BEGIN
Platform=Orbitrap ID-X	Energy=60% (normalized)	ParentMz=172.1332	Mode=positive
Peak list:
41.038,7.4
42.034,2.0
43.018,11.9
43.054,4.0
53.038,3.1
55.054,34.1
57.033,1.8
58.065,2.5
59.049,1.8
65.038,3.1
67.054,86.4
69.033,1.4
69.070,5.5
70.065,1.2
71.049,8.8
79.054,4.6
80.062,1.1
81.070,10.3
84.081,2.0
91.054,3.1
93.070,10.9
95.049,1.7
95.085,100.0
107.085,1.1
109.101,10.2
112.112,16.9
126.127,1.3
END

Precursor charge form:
[M+H]+
Formula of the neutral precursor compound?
C9H17NO2
Moieties:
carboxylic acid; secondary amine; pyrrolidine
Enter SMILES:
CC1(C)CCC(C)(CC(=O)O)N1
